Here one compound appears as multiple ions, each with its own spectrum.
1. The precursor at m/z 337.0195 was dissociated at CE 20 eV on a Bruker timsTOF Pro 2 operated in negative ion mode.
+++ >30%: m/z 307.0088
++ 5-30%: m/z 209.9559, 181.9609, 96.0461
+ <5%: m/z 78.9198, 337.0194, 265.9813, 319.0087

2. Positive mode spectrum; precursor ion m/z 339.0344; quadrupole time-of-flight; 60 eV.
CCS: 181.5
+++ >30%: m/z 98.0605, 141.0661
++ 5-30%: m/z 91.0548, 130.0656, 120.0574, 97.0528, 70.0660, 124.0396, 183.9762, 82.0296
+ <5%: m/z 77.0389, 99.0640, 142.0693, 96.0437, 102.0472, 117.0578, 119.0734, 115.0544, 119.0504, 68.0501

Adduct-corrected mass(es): 338.0268 from 337.0195 as [M-H]-; 338.0271 from 339.0344 as [M+H]+.
Elemental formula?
C14H15BrN2O3
Major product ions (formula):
from the [M+H]+ precursor, 141.0661 C6H9N2O2+; 130.0656 C9H8N+; 120.0574 C8H8O+; 98.0605 C5H8NO+; 91.0548 C7H7+
Elucidated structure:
Cc1nc(C)c(C(=O)NC(CO)c2ccc(Br)cc2)o1
